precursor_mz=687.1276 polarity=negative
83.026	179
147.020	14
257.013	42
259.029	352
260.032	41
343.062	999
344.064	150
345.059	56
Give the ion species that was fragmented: [2M-H]-
neutral_monoisotopic_mass: 344.0676
Based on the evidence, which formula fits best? C16H13ClN4O3
Identify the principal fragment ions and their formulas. 259.029 C13H8ClN2O2-, 83.026 C3H3N2O-
What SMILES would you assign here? c1ncc(C(=O)NC(c2ccc(Cl)cc2)c2noc(C)n2)cc1O
Instrument: Bruker timsTOF Pro 2
Which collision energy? stepped 20/40/60 eV
Collision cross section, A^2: 241.8
